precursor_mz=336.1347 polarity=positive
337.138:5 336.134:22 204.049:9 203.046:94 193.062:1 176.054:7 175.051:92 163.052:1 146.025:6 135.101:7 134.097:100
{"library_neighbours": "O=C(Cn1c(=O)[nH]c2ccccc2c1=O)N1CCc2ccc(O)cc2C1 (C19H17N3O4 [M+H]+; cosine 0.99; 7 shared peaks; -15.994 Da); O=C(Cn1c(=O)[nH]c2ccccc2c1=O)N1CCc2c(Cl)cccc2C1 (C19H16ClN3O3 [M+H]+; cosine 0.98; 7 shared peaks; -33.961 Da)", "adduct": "[M+H]+", "formula": "C19H17N3O3", "fragments": "203.046 C10H7N2O3+; 175.051 C9H7N2O2+; 146.025 C8H4NO2+; 134.097 C9H12N+", "smiles": "O=C(Cn1c(=O)[nH]c2ccccc2c1=O)N1CCc2ccccc2C1", "instrument": "Bruker timsTOF Pro 2", "collision_energy": "20 eV", "ccs": "176.5"}
